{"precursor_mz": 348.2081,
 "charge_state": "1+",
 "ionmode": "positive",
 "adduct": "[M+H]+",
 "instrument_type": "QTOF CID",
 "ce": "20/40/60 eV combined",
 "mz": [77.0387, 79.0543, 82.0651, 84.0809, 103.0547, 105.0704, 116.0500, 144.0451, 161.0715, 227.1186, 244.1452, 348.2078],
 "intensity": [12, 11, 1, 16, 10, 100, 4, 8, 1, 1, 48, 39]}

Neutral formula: C22H25N3O. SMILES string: CC(c1ccccc1)N1CCC(NC(=O)c2cccc(CC#N)c2)CC1. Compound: 3-(cyanomethyl)-N-[1-(1-phenylethyl)piperidin-4-yl]benzamide.
